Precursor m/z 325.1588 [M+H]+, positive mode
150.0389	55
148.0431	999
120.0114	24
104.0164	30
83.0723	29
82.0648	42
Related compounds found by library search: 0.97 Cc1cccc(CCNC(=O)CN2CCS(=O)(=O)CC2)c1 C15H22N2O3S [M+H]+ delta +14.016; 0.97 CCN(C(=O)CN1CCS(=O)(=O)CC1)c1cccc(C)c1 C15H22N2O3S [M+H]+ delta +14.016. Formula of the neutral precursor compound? C16H24N2O3S. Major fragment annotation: 148.0431 C5H10NO2S+, 82.0648 C5H8N+. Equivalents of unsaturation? 6. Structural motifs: amide, sulfone, tertiary amine, benzene ring. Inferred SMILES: CCCCc1ccc(NC(=O)CN2CCS(=O)(=O)CC2)cc1. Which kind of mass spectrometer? Bruker timsTOF Pro 2. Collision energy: 40 eV. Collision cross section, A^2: 188.4.
